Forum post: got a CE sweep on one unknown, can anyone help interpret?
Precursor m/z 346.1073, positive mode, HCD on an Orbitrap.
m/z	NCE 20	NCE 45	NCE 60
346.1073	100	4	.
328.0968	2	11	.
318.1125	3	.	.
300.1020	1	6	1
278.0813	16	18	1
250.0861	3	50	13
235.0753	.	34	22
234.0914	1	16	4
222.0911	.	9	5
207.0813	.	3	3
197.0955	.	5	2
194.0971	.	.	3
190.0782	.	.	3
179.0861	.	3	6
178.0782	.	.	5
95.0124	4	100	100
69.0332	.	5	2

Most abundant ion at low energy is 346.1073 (C21H16NO4+); at high energy it is 95.0124 (C5H3O2+).
Adduct: [M+H]+
Formula: C21H15NO4
Smiles: c12ccccc1oc(=O)c(-c1ccc(NC(=O)c3ccco3)cc1C)c2
